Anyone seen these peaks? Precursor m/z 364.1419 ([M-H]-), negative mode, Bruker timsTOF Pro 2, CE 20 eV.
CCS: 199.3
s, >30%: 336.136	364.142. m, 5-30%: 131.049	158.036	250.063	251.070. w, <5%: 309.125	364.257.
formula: C19H19N5O3
fragments: 251.070 C16H11O3-, 131.049 C9H7O-
smiles: O=C(Nc1cccc(-n2cnnn2)c1)c1ccc(OCC2CCCO2)cc1
